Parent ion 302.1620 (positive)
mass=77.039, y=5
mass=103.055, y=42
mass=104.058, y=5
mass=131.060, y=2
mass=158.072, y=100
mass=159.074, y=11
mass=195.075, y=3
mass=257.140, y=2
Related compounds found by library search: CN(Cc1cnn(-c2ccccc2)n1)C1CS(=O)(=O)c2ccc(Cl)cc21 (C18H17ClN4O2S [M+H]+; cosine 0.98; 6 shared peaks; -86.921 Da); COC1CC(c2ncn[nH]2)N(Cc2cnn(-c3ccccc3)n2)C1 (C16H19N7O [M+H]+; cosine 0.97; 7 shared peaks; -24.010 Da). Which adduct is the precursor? [M+H]+. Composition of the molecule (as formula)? C15H19N5O2. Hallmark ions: 77.039 = phenyl. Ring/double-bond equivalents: 9. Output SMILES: COC1CC(C(N)=O)N(Cc2cnn(-c3ccccc3)n2)C1. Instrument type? Bruker timsTOF Pro 2. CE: 40 eV. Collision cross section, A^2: 172.0.
